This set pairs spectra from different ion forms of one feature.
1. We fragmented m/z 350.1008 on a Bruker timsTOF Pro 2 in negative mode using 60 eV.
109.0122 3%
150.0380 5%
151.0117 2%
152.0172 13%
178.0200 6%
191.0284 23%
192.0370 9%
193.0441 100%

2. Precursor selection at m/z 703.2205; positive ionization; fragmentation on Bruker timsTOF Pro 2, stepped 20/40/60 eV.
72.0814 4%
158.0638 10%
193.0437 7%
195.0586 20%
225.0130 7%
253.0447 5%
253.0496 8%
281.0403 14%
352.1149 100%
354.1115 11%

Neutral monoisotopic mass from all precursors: 351.1081 from 350.1008 as [M-H]-; 351.1066 from 703.2205 as [2M+H]+.
Chemical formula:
C16H21N3O2S2
Fragment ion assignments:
from the [M-H]- precursor, 193.0441 C9H9N2OS-, 192.0370 C9H8N2OS-, 191.0284 C9H7N2OS-, 178.0200 C8H6N2OS-
SMILES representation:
Cc1sc2nc(CSC(C)C(=O)N3CCCC3)[nH]c(=O)c2c1C
Any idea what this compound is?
5,6-dimethyl-2-({[1-oxo-1-(pyrrolidin-1-yl)propan-2-yl]sulfanyl}methyl)-3H,4H-thieno[2,3-d]pyrimidin-4-one
